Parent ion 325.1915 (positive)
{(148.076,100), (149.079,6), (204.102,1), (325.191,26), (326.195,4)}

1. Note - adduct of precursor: [M+H]+
2. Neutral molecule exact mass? 324.1838
3. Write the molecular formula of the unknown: C20H24N2O2
4. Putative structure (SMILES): COc1ccc(C2CCCN2C(=O)c2ccc(N(C)C)cc2)cc1
5. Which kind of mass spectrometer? Bruker timsTOF Pro 2
6. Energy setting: 20 eV
7. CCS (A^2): 182.3
